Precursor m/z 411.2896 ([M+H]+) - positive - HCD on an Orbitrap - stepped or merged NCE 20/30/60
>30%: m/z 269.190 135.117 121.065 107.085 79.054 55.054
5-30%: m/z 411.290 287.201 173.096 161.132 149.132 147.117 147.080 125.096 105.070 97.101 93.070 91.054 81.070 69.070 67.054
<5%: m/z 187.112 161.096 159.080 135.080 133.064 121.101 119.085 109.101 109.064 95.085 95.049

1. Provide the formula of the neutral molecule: C27H38O3
2. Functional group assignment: ester; ketone; steroid-type tetracycle
3. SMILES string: CC12C=CC(=O)C=C1CCC1C2CCC2(C)C(OC(=O)CCC3CCCC3)CCC12
4. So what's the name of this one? Boldenone Cypionate
